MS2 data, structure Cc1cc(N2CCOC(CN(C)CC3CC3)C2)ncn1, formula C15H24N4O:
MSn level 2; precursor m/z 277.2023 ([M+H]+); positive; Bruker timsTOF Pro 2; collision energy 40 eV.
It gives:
mz         int [%]
70.0653    12
93.0447    4
95.0599    8
98.0955    31
109.0765   6
122.0710   11
136.0876   100
148.0878   28
149.0954   7
150.1035   13
154.0981   4
162.1032   10
164.0821   4
178.0977   8
180.1120   15
192.1134   56
223.1551   19
277.1995   5
CCS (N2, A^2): 161.4
